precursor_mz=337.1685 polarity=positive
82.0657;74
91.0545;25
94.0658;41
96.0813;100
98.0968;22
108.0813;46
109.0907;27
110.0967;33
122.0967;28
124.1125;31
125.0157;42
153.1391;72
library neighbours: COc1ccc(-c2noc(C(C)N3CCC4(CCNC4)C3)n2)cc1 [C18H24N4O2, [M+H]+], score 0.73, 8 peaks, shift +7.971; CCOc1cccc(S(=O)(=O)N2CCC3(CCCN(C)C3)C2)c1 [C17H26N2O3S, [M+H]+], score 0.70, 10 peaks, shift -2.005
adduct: [M+H]+
formula: C18H25ClN2O2
fragments: 153.1391 C9H17N2+, 125.0157 C7H6Cl+, 108.0813 C7H10N+, 96.0813 C6H10N+, 82.0657 C5H8N+
groups: amide; secondary amine; benzene ring; piperidine; pyrrolidine; aryl chloride
smiles: Cc1ccc(Cl)cc1OCC(=O)N1CC2(CCNCC2)CC1C
instrument: Bruker timsTOF Pro 2
collision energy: 60 eV
ccs: 182.0
